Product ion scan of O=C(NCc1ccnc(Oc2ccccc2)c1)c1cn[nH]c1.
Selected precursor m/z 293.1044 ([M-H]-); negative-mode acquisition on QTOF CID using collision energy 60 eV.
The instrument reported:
strong (>30%): 67.0306 [C3H3N2-] 93.0348 [C6H5O-]
medium (5-30%): 92.0261 [C4H2N3-]
weak (<5%): 92.0496 [C6H6N-]
Ion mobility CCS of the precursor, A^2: 173.2
